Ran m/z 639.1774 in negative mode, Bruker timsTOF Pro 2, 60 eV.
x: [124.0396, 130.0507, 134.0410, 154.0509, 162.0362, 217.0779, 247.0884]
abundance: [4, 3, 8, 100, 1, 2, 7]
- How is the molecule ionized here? [2M-H]-
- Top-ranked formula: C14H13FN4O4
- Substructures: carboxylic acid; amide; benzene ring; morpholine; aryl fluoride
- Please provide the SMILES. O=C(O)C1COCCN1C(=O)c1cn(-c2ccc(F)cc2)nn1
